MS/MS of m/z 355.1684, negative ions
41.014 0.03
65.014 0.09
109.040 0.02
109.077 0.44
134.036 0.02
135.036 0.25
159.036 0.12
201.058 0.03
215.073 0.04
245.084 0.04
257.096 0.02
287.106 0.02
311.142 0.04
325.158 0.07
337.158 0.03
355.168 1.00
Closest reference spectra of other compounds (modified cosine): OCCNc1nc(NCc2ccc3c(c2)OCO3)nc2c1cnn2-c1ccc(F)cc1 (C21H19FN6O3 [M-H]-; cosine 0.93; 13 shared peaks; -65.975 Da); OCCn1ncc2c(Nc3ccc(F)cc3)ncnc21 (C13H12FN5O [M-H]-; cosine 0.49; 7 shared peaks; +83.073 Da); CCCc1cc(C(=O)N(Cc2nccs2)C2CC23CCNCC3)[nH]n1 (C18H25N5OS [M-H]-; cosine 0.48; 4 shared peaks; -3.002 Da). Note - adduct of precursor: [M-H]-. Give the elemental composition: C18H21FN6O. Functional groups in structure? alcohol, benzene ring, pyrazole, pyrimidine, aryl fluoride. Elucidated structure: c12nc(NC3CCCC3)nc(NCCO)c1cnn2-c1ccc(F)cc1. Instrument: Orbitrap ID-X. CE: merged NCE 20/45/60.
